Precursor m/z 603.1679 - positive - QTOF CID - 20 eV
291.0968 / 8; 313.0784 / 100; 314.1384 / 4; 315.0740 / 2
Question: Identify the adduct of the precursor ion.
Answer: [2M+Na]+
Question: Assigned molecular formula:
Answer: C15H15FN2OS
